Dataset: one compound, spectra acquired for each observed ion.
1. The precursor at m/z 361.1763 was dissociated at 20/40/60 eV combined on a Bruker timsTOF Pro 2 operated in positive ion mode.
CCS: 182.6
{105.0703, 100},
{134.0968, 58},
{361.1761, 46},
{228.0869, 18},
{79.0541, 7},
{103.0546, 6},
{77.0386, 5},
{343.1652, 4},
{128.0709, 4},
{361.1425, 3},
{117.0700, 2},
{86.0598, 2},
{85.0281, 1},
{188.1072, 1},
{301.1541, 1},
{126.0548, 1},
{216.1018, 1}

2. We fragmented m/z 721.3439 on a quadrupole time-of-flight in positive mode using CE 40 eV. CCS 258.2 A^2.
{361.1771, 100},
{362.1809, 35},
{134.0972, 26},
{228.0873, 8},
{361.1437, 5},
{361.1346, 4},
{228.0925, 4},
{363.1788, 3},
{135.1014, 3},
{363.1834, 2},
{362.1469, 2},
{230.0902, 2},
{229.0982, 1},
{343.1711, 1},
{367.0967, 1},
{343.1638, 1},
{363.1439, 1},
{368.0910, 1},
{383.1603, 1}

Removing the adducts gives 360.1690 from 361.1763 as [M+H]+, 360.1683 from 721.3439 as [2M+H]+.
Question: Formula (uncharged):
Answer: C19H24N2O5
Question: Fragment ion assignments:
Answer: from the [2M+H]+ precursor, 361.1771 C19H25N2O5+; 228.0873 C10H14NO5+; 134.0972 C9H12N+
Question: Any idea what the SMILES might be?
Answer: O=C(O)CC1CN(C(=O)C2CC(=O)N(CCc3ccccc3)C2)CCO1
Question: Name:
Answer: 2-{4-[5-oxo-1-(2-phenylethyl)pyrrolidine-3-carbonyl]morpholin-2-yl}acetic acid
